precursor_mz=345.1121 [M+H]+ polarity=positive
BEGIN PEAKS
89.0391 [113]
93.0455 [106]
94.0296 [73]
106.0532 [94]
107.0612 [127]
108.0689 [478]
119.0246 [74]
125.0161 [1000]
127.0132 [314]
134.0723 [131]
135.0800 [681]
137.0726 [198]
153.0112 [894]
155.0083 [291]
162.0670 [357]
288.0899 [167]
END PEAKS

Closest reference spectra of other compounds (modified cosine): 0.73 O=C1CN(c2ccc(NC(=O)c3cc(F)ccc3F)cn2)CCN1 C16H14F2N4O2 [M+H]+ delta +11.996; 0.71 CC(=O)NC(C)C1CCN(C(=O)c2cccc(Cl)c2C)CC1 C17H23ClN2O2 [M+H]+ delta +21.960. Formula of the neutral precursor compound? C17H17ClN4O2. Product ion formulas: 288.0899 C15H15ClN3O+, 162.0670 C8H8N3O+, 153.0112 C8H6ClO+, 125.0161 C7H6Cl+, 108.0689 C6H8N2+, 107.0612 C6H7N2+, 93.0455 C5H5N2+, 89.0391 C7H5+. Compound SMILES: Cc1c(Cl)cccc1C(=O)Nc1ccc(N2CCNC(=O)C2)nc1. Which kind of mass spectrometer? Bruker timsTOF Pro 2. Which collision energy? 60 eV. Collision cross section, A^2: 191.6.
